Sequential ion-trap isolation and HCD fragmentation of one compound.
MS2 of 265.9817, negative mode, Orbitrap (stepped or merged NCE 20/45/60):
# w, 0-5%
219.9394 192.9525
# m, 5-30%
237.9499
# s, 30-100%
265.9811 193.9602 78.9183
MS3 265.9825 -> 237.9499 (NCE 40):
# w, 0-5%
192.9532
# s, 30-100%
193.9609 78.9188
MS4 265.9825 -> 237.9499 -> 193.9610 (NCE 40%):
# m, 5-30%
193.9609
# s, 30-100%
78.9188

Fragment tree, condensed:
C11H9BrNO2- -(C2H4)-> C9H5BrNO2- -(CO2)-> C8H5BrN-
adduct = [M-H]-
formula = C11H10BrNO2
class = Organoheterocyclic compounds / Indoles and derivatives
np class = Alkaloids > Tryptophan alkaloids
smiles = CCOC(=O)c1c[nH]c2cc(Br)ccc12
name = ethyl 6-bromo-1H-indole-3-carboxylate
